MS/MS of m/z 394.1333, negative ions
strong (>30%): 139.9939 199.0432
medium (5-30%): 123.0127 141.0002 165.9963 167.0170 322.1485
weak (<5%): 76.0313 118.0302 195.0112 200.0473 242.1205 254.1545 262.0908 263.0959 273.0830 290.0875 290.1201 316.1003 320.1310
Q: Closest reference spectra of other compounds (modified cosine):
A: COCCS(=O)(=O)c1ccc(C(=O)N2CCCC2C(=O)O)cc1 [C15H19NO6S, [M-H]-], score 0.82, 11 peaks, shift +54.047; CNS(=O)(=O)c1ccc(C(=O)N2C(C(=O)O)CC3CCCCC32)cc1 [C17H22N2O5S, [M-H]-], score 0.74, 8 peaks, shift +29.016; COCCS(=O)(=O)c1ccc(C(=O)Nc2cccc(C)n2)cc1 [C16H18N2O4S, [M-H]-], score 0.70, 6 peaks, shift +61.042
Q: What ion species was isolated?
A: [M-H]-
Q: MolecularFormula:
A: C19H25NO6S
Q: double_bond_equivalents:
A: 8
Q: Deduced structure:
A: COCCS(=O)(=O)c1ccc(C(=O)N2C(C(=O)O)CC3CCCCC32)cc1
Q: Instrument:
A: Bruker timsTOF Pro 2
Q: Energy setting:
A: 40 eV
Q: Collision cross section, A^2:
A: 190.0
